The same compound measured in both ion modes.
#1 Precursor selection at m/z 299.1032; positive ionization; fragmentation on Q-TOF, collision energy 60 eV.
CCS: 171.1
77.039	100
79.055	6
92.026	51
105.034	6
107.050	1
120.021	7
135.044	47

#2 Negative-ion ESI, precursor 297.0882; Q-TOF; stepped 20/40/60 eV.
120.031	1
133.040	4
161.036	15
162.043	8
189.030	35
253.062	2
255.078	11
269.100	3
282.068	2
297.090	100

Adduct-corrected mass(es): 298.0959 from 299.1032 as [M+H]+, 298.0955 from 297.0882 as [M-H]-.
FORMULA	C16H14N2O4
FRAGMENTS	from the [M+H]+ precursor, 135.044 C8H7O2+, 120.021 C7H4O2+, 92.026 C6H4O+, 79.055 C6H7+, 77.039 C6H5+
SMILES	COc1ccccc1C(=O)Nc1ccc2c(c1)OCC(=O)N2
